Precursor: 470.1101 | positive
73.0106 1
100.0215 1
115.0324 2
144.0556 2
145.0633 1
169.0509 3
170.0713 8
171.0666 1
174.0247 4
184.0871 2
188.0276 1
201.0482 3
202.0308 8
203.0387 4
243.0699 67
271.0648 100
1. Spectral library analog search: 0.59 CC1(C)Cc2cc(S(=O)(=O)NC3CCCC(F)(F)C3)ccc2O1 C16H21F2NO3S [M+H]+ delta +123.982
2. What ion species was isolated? [M+H]+
3. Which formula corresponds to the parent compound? C25H19N5OS2
4. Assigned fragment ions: 271.0648 C13H11N4OS+, 243.0699 C12H11N4S+, 202.0308 C9H6N4S+
5. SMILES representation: CCC(Sc1nnc2c(n1)[nH]c1ccccc12)C(=O)N1c2ccccc2Sc2ccccc21
6. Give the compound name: inauhzin
7. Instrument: Orbitrap ID-X
8. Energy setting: stepped or merged NCE 15/20/60
